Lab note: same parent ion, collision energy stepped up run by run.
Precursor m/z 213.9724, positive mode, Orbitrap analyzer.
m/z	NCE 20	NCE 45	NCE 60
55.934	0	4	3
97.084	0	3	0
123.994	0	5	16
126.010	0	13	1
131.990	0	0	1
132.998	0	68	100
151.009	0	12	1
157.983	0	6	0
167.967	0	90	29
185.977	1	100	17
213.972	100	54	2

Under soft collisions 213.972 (C8H5ClNO2S+) leads; under hard collisions 132.998 (C7H3NS+) leads.
adduct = [M+H]+
fragments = 185.977 C7H5ClNOS+; 167.967 C7H3ClNS+; 151.009 C7H5NOS+; 132.998 C7H3NS+
formula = C8H4ClNO2S
smiles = O=C(O)c1nc2cc(Cl)ccc2s1
